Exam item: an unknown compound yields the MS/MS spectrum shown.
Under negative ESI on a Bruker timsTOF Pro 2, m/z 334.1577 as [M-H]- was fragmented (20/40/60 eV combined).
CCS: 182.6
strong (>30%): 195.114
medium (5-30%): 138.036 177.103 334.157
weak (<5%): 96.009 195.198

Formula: C17H22FN3O3. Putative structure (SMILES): C(=O)(NC(CC(N)=O)C(=O)NC1CCCCC1)c1ccccc1F.
